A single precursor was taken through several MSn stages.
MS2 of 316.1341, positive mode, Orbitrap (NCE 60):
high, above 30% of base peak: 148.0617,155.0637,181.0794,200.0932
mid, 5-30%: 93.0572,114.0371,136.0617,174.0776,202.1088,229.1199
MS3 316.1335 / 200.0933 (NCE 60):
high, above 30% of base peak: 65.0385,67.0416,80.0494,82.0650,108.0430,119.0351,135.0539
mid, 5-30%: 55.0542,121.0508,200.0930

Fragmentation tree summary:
C14H18N7S+, minus C4H8N2S gives C10H10N5+
Adduct: [M+H]+
Formula: C14H17N7S
Smiles: CCc1nnc(C2CCN(c3ncnc4nc[nH]c34)CC2)s1
